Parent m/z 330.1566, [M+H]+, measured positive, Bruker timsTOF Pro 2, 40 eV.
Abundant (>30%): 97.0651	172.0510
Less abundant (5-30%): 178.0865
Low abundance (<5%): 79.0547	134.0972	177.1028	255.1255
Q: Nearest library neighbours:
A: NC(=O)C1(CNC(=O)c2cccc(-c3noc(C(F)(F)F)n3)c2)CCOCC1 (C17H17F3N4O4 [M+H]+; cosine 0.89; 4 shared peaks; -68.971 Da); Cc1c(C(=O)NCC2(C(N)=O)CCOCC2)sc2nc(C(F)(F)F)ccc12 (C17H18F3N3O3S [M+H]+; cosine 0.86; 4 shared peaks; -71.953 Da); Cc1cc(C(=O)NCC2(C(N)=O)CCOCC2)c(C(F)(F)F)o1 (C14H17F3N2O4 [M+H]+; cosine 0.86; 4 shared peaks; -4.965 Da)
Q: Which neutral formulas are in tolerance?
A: C9H25ClN7O2P (-0.8 ppm), C16H19N5O3 (+1.6 ppm), C13H23ClF3N3O (+3.5 ppm), C11H19F4N5O2 (+5.6 ppm), C13H23N5O3S (-8.6 ppm); 40 CHNOPSFCl formulas within 10 ppm
Q: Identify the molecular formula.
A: C16H19N5O3
Q: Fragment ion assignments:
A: 172.0510 C9H6N3O+, 97.0651 C6H9O+, 79.0547 C6H7+
Q: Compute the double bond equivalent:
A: 10
Q: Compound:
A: N-[(4-carbamoyloxan-4-yl)methyl]-2-phenyl-2H-1,2,3-triazole-4-carboxamide
Q: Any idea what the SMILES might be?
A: NC(=O)C1(CNC(=O)c2cnn(-c3ccccc3)n2)CCOCC1
